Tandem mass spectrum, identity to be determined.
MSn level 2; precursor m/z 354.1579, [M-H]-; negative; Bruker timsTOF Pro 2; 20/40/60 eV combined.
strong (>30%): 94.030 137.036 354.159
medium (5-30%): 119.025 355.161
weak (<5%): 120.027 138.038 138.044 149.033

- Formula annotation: C18H21N5O3
- Suggested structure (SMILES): O=C(NCCC(=O)N1CCN(c2ccccn2)CC1)c1ccc(O)nc1
- So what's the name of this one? 6-hydroxy-N-{3-oxo-3-[4-(pyridin-2-yl)piperazin-1-yl]propyl}pyridine-3-carboxamide
